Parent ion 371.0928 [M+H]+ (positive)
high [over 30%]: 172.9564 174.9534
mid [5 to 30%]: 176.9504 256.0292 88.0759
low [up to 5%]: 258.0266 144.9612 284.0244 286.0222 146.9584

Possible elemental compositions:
C17H20Cl2N2O3 (+1.2 ppm), C11H15ClN10OS (+4.2 ppm), C11H20ClF4N2O3P (+5.1 ppm), C16H14F4N4S (-5.4 ppm); 156 CHNOPSFCl formulas within 10 ppm
What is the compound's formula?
C17H20Cl2N2O3
Precursor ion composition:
C17H21Cl2N2O3+
2D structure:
O=C(c1ccc(Cl)cc1Cl)N1CCC(C(=O)N2CCOCC2)CC1
Which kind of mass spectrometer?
Bruker timsTOF Pro 2
CE:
40 eV
Collision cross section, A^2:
182.1
